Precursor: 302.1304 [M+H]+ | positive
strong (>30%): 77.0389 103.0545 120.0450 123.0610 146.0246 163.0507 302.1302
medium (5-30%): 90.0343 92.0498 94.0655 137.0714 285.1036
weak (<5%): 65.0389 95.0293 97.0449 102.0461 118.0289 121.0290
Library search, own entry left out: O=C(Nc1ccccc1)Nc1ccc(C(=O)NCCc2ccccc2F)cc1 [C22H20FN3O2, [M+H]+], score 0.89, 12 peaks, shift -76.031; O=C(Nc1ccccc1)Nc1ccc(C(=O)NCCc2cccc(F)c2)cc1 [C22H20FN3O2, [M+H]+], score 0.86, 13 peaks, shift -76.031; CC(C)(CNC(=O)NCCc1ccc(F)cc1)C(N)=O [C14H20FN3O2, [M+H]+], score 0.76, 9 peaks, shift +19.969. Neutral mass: 301.1227. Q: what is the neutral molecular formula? C16H16FN3O2. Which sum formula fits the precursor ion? C16H17FN3O2+. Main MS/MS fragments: 163.0507 C8H7N2O2+; 123.0610 C8H8F+; 103.0545 C8H7+. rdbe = 10. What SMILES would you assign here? NC(=O)Nc1ccc(C(=O)NCCc2ccc(F)cc2)cc1. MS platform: Bruker timsTOF Pro 2. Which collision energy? stepped 20/40/60 eV. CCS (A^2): 174.1.
